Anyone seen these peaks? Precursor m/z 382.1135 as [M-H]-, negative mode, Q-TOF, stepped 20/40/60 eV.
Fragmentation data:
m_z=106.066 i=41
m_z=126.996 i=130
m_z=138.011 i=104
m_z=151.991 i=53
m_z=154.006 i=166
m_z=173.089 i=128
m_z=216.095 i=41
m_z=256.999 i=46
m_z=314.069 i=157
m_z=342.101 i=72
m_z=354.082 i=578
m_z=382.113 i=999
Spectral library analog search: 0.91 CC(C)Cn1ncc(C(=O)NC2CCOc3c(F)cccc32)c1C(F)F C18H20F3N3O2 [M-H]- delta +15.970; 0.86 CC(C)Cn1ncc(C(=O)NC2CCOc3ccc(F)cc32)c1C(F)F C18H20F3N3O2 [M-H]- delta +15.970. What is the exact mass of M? 383.1212. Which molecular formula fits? C18H20ClF2N3O2. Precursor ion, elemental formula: C18H19ClF2N3O2-. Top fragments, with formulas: 354.082 C16H15ClF2N3O2-, 342.101 C18H17ClN3O2-, 314.069 C16H13ClN3O2-, 173.089 C8H11F2N2-, 154.006 C7H5ClNO-, 151.991 C7H3ClNO-, 138.011 C5HFN3O-, 126.996 C6H4ClO-. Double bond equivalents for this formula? 9. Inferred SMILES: CC(C)Cn1ncc(C(=O)NC2CCOc3c(Cl)cccc32)c1C(F)F.
